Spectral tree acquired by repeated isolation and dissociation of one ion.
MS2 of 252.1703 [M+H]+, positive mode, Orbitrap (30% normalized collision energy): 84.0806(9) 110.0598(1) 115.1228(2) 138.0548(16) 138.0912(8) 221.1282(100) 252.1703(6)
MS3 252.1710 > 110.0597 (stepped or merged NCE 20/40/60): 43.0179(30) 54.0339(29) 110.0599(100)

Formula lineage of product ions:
C13H22N3O2+ -(C7H14N2O)-> C6H8NO+
Molecular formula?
C13H21N3O2
Structure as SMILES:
CNCC1CCCN1C(=O)CCc1cc(C)on1
